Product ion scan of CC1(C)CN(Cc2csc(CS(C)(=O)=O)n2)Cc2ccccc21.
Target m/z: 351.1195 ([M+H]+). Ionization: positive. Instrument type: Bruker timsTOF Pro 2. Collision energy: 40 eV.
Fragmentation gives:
LARGE [30-100%] | 111.014, 160.112, 174.128, 189.999, 272.135
MEDIUM [5-30%] | 110.006, 113.030
SMALL [0-5%] | 126.001, 131.086, 158.096, 270.119
Collision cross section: 177.6
